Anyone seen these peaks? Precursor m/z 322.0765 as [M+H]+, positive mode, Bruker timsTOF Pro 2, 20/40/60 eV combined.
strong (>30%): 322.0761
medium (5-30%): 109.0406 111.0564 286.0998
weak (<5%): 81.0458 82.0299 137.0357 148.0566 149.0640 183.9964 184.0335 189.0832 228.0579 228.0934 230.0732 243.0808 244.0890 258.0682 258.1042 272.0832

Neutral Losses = ClH (hydrogen chloride) to 286.0998
Formula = C15H13ClFN3O2
Smiles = COc1cncc(C(=O)N2CCCc3ccc(F)c(Cl)c32)n1
